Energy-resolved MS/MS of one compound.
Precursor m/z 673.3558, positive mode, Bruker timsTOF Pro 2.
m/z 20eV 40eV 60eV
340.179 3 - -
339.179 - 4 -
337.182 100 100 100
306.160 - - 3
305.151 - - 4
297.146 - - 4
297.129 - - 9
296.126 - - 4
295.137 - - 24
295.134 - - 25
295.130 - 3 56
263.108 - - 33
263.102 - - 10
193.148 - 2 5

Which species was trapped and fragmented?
[2M+H]+
Predicted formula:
C15H24N6OS
Top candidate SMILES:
COCCc1nsc(N2CCC(c3nncn3C(C)C)CC2)n1
